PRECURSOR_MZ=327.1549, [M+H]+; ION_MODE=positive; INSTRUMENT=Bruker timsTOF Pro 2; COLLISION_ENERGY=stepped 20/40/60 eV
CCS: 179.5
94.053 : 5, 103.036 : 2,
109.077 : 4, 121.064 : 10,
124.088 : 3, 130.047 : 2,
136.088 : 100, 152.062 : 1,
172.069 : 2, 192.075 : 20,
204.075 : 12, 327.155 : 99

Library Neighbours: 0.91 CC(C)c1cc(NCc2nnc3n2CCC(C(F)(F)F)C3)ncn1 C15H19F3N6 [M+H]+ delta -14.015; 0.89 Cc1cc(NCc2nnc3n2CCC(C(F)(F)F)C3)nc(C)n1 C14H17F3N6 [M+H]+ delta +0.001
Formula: C14H17F3N6
Fragments: 204.075 C8H9F3N3+, 192.075 C7H9F3N3+, 136.088 C7H10N3+
Smiles: N(Cc1nnc2n1CCC(C(F)(F)F)C2)c1cc(CC)ncn1
